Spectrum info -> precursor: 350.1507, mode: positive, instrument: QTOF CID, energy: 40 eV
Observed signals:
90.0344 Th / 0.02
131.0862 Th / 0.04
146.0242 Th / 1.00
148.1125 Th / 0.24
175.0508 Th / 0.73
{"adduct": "[M+H]+", "formula": "C20H19N3O3", "fragments": "175.0508 C9H7N2O2+, 148.1125 C10H14N+, 146.0242 C8H4NO2+, 131.0862 C10H11+", "smiles": "c1cccc2c(=O)n(CC(=O)N3Cc4ccccc4CC3C)c(=O)[nH]c12"}
